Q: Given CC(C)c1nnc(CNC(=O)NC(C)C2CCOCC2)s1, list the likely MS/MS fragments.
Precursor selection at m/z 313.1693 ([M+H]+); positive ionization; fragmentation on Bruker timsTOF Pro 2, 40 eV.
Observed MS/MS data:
79.055 31
113.042 23
113.096 28
114.026 35
129.048 999
141.049 64
158.076 262
184.051 33
